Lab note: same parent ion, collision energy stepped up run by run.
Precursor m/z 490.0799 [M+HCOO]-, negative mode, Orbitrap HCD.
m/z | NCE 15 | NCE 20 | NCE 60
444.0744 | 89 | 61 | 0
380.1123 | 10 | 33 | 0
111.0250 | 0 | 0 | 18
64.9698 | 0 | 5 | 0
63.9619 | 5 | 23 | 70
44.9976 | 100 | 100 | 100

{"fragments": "444.0744 C22H19FNO4S2-, 380.1123 C22H19FNO2S-, 111.0250 C6H4FO-, 63.9619 O2S-", "formula": "C22H20FNO4S2", "smiles": "O=C(c1cccc(Oc2ccc(F)cc2)c1)N1CCC(c2cccs2)S(=O)(=O)CC1"}
